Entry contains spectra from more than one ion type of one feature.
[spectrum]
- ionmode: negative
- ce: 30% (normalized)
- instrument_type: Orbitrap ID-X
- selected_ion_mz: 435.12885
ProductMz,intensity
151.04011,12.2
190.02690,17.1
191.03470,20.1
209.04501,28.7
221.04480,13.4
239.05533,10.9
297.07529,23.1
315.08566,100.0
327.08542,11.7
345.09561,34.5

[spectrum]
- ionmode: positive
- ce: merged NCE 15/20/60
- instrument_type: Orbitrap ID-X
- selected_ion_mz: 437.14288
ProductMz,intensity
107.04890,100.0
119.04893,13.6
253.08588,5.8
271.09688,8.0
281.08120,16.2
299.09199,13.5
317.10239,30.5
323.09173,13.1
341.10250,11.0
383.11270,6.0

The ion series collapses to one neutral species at 436.1361 from 435.12885 as [M-H]-; 436.1356 from 437.14288 as [M+H]+.
{"formula": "C21H24O10", "fragments": "from the [M-H]- precursor, 345.09561 C18H17O7-, 315.08566 C17H15O6-, 297.07529 C17H13O5-, 209.04501 C10H9O5-, 191.03470 C10H7O4-", "np_class": "Shikimates and Phenylpropanoids > Flavonoids > Chalcones", "smiles": "O=C(c1ccc(O)c(C2OC(CO)C(O)C(O)C2O)c1O)C(O)Cc1ccc(O)cc1", "name": "Coatlin A"}
